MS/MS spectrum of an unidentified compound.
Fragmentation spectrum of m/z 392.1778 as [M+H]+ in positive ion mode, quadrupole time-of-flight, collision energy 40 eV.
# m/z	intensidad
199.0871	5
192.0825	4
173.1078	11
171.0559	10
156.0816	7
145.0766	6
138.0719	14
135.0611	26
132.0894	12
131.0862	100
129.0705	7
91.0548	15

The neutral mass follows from [M+H]+ as 392.1778 - 1.0073 = 391.1705 Da.
formula_candidates=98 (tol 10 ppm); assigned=C23H22FN3O2; error=+2.3 ppm; rdbe=14
Annotated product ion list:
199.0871 C12H11N2O+, loss of C11H12FNO
192.0825 C11H11FNO+, loss of C12H12N2O
173.1078 C11H13N2+, loss of C12H10FNO2
171.0559 C10H7N2O+, loss of C13H16FNO
138.0719 C8H9FN+, loss of C15H14N2O2
135.0611 C9H8F+, loss of C14H15N3O2
91.0548 C7H7+, loss of C16H16FN3O2; benzyl/tropylium
Conclusion: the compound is CN1C(=O)CC(c2nc(C3CCCc4ccccc43)no2)C1c1ccc(F)cc1, formula C23H22FN3O2.
Record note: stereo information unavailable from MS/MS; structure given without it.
